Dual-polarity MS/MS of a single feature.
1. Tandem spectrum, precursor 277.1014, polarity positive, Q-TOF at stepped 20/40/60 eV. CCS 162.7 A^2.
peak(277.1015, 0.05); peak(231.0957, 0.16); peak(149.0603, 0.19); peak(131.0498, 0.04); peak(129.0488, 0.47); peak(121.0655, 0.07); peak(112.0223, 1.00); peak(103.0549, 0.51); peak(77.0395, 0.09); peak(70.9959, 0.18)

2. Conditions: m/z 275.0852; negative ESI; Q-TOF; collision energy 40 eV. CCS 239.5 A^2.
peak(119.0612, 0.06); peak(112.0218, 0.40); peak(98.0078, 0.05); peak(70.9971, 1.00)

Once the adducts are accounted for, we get 276.0941 from 277.1014 as [M+H]+, 276.0925 from 275.0852 as [M-H]-.
- What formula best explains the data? C14H16N2O2S
- Determine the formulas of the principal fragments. from the [M-H]- precursor, 112.0218 C5H6NS-, 98.0078 C4H4NS-
- Write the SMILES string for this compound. c1ccc(C(C)(NCc2csc(C)n2)C(=O)O)cc1
- Compound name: 2-{[(2-methyl-1,3-thiazol-4-yl)methyl]amino}-2-phenylpropanoic acid
